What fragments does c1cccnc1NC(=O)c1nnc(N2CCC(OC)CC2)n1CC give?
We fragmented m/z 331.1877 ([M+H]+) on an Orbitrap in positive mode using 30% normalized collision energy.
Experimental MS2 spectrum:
331.1879/0.11 <C16H23N6O2+>
299.1618/0.02 <C15H19N6O+>
211.1555/1.00 <C10H19N4O+>
183.1243/0.02 <C8H15N4O+>
179.1293/0.43 <C9H15N4+>
151.0978/0.09 <C7H11N4+>
141.1022/0.04
125.0821/0.26 <C5H9N4+>
121.0396/0.10 <C6H5N2O+>
109.0760/0.03
